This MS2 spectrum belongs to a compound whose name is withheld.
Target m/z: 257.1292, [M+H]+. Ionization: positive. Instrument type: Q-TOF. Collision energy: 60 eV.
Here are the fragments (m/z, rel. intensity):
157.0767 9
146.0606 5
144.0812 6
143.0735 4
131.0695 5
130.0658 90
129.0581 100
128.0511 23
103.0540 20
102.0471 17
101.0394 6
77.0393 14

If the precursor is [M+H]+, then M = 257.1292 - 1.0073 = 256.1219 Da.
Within 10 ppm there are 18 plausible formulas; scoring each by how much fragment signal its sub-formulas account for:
C12H17FN2O3 -1.6 ppm, 25%
C6H18FN6O2P +2.5 ppm, 86%
C15H16N2O2 +2.9 ppm, 98%
C8H13FN8O +8.9 ppm, 98%
Fragment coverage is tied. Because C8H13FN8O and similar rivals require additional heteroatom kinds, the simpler C15H16N2O2 is chosen (+2.9 ppm; RDBE 9).
Major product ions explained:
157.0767 C10H9N2+, loss of C5H8O2
130.0658 C9H8N+, loss of C6H9NO2
129.0581 C9H7N+, loss of C6H10NO2
128.0511 C9H6N+, loss of C6H11NO2
77.0393 C6H5+, loss of C9H12N2O2; phenyl
Observed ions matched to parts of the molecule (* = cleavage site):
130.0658 *c1ccnc2ccccc12
129.0581 *c1ccnc2ccccc12
128.0511 *c1ccnc2ccccc12
These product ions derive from CC1(O)CCN(C(=O)c2ccnc3ccccc23)C1, molecular formula C15H16N2O2.
